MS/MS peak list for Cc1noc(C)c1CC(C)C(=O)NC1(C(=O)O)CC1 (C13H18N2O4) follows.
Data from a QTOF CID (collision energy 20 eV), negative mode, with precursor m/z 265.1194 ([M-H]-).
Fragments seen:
mass/charge | 265.119 | 221.129 | 100.040 | 164.072 | 112.078 | 138.093 | 97.066 | 120.082
abundance | 100 | 78 | 44 | 15 | 13 | 11 | 6 | 3
annotation | C13H17N2O4- | C12H17N2O2- | C4H6NO2- | C9H10NO2- | C6H10NO- | C8H12NO- | C6H9O- | C8H10N-
Collision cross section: 168.8
